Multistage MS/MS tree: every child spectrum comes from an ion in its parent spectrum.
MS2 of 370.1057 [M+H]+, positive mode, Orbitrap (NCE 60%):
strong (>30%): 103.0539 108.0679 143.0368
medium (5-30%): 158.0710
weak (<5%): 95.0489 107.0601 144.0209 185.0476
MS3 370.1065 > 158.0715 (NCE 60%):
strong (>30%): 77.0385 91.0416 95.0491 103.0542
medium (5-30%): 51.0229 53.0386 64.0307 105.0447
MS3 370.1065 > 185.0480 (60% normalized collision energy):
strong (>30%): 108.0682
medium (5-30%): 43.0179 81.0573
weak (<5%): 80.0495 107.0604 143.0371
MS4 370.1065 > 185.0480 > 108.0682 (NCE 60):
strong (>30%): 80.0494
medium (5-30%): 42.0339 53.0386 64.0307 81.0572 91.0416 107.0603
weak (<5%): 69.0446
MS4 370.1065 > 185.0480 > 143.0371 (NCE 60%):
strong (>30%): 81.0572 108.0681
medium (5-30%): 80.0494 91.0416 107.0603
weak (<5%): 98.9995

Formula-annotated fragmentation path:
C18H17ClN5O2+ -(C9H9ClN2O2)-> C9H8N3+
C18H17ClN5O2+ -(C10H7N3O)-> C8H10ClN2O+ -(C2H2O)-> C6H8ClN2+
formula	C18H16ClN5O2
smiles	CC(=O)Nc1cc(NC(=O)Cc2cnn(-c3ccccc3)n2)ccc1Cl
